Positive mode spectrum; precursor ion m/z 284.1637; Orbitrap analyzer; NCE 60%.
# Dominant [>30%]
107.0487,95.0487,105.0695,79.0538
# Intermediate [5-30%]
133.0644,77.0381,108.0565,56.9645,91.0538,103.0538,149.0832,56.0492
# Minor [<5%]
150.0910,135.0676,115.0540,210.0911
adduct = [M+H-H2O]+
formula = C18H23NO3
fragments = 107.0487 C7H7O+; 105.0695 C8H9+; 95.0487 C6H7O+
class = Phenylpropanes
smiles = CC(COc1ccccc1)NC(C)C(O)c1ccc(O)cc1
name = isoxsuprine
